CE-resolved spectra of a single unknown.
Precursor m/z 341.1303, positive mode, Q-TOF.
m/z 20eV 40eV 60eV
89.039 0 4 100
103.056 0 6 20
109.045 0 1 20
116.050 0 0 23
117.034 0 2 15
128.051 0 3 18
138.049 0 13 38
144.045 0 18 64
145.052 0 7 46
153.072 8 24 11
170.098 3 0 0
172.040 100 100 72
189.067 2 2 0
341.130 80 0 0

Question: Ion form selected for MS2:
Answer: [M+H]+
Question: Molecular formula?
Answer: C19H17FN2O3
Question: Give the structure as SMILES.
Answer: c1(C(=O)NCCc2ccc(F)c(OC)c2)c[nH]c(=O)c2ccccc12
